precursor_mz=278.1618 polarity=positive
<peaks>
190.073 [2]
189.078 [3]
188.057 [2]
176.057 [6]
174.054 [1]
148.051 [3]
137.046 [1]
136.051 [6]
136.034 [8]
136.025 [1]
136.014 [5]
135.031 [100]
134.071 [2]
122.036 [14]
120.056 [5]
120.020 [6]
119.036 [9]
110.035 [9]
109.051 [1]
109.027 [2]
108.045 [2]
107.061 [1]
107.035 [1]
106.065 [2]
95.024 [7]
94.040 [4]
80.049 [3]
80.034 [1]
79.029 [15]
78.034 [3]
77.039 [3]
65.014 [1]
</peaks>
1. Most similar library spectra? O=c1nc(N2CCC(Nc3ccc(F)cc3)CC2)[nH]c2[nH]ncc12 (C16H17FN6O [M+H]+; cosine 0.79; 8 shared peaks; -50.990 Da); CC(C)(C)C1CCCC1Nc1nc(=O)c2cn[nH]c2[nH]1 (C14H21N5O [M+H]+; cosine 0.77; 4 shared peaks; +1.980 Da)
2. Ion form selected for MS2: [M+H]+
3. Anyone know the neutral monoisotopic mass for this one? 277.1539
4. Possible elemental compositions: C13H19N5O2 (+2.3 ppm), C12H23NO6 (+7.2 ppm), C10H23N5O2S (-9.8 ppm); 9 CHNOPSFCl formulas within 10 ppm
5. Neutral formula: C13H19N5O2
6. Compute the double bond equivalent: 7
7. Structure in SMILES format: CCC1CN(c2nc(=O)c3cn[nH]c3[nH]2)CC(CC)O1
8. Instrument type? Bruker timsTOF Pro 2
9. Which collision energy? 60 eV
10. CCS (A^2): 168.2
